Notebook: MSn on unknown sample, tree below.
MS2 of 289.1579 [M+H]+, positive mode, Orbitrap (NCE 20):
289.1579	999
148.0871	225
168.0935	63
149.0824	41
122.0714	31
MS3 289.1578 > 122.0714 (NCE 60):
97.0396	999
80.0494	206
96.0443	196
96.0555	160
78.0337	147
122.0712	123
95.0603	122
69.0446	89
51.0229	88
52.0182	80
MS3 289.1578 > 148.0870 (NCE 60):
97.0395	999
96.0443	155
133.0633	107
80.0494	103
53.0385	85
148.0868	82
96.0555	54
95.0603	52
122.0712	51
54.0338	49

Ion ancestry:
C14H18FN6+ -(C8H10FN3)-> C6H8N3+
C14H18FN6+ -(C6H8FN3)-> C8H10N3+
So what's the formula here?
C14H17FN6
SMILES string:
c1ccnc(N2CCN(c3ncnc(CC)c3F)CC2)n1
